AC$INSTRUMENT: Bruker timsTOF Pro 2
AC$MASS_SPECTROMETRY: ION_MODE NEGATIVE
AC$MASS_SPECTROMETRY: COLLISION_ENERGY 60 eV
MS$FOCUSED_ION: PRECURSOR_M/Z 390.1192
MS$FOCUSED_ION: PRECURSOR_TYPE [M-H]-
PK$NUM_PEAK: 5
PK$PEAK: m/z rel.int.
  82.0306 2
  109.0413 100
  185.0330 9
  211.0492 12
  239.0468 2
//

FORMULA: C18H16F3N5O2
FRAGMENTS: 211.0492 C10H6F3N2-; 109.0413 C5H5N2O-
NAME: 2-{3,5-dimethyl-1-[5-(trifluoromethyl)pyridin-2-yl]-1H-pyrazol-4-yl}-N-(3-hydroxypyridin-2-yl)acetamide
SMILES: Cc1nn(-c2ccc(C(F)(F)F)cn2)c(C)c1CC(=O)Nc1ncccc1O
